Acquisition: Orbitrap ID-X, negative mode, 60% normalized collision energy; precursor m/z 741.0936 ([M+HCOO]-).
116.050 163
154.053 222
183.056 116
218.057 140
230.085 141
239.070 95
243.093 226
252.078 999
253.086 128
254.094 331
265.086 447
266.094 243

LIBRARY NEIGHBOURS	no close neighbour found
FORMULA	C30H28N6O6S4
SMILES	CN1C(=O)C23CC4(C56CC78SSC(CO)(C(=O)N7C5Nc5ccccc56)N(C)C8=O)c5ccccc5NC4N2C(=O)C1(CO)SS3
NAME	Chaetocin
MAIN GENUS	Chaetomium
